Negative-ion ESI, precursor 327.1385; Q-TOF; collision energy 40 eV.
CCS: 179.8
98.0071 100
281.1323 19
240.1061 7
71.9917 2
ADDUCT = [M+HCOO]-
CANDIDATE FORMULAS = C14H22N2O2S (+0.3 ppm), C7H19FN8OS (+5.8 ppm), C11H24Cl2N4 (+8.8 ppm); 23 CHNOPSFCl formulas within 10 ppm
FORMULA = C14H22N2O2S
PRECURSOR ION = C15H23N2O4S-
RDBE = 5
SMILES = Cc1nscc1C(=O)NCC1CCOC1C(C)(C)C
NAME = N-{[(2S,3R)-2-tert-butyloxolan-3-yl]methyl}-3-methyl-1,2-thiazole-4-carboxamide
